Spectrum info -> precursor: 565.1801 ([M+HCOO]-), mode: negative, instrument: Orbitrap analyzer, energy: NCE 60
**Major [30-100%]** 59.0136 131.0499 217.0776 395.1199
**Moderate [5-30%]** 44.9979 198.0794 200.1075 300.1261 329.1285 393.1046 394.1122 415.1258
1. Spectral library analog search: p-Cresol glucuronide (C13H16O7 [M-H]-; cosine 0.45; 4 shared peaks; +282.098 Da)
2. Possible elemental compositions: C26H27F3N2O6 (-0.4 ppm), C19H34ClFN2O11 (-3.1 ppm), C23H33N6O2PS2 (-4.8 ppm); 216 CHNOPSFCl formulas within 5 ppm
3. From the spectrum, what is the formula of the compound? C26H27F3N2O6
4. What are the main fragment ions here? 200.1075 C13H14NO-; 131.0499 C9H7O-; 59.0136 C2H3O2-; 44.9979 CHO2-
5. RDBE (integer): 13
6. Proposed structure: c1(NC(=O)C2(c3ccc4c(c3)OC(F)(F)O4)CC2)cc2cc(C(C)(C)CO)n(CC(O)CO)c2cc1F
7. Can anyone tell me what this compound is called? Tezacaftor
